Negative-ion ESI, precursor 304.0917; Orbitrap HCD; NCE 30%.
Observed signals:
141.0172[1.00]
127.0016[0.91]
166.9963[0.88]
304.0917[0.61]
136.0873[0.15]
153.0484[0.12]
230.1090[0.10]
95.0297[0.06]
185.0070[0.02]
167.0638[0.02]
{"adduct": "[M-H]-", "neutral_mass": "305.0998", "formula": "C15H16FN3OS", "precursor_ion": "C15H15FN3OS-", "smiles": "Cn1nc2c(c1NC(=O)CSc1ccc(F)cc1)CCC2"}
